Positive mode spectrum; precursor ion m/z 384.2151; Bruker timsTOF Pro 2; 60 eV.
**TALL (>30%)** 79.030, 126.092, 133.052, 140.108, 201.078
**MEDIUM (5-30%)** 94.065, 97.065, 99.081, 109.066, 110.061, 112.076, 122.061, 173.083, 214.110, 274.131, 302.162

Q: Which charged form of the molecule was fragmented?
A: [M+H]+
Q: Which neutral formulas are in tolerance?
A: C16H34NO7P (+1.4 ppm), C19H25N7O2 (+2.2 ppm), C15H30FN3O7 (+2.7 ppm), C16H29ClF3N5 (+3.8 ppm), C16H35ClN3O3P (-6.9 ppm); 49 CHNOPSFCl formulas within 10 ppm
Q: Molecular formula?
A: C19H25N7O2
Q: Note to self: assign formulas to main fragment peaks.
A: 201.078 C10H9N4O+, 140.108 C8H14NO+, 133.052 C6H5N4+, 126.092 C7H12NO+, 79.030 C4H3N2+
Q: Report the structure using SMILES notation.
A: COC1(c2nc(-c3cnccn3)no2)CCN(CCCn2ccnc2C)CC1
